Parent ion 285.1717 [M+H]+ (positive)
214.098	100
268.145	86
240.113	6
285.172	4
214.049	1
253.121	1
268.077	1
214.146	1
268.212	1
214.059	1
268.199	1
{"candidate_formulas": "C8H22ClFN8 (+1.5 ppm), C16H20N4O (+2.5 ppm), C14H25N2O2P (-3.3 ppm), C15H25ClN2O (-3.9 ppm); 8 CHNOPSFCl formulas within 5 ppm", "formula": "C16H20N4O", "fragments": "268.145 C16H18N3O+; 240.113 C14H14N3O+; 214.098 C12H12N3O+", "smiles": "COc1ccc(-c2ccnc(N3CCC(N)CC3)n2)cc1", "name": "1-[4-(4-methoxyphenyl)pyrimidin-2-yl]piperidin-4-amine", "instrument": "Orbitrap ID-X", "collision_energy": "NCE 30"}
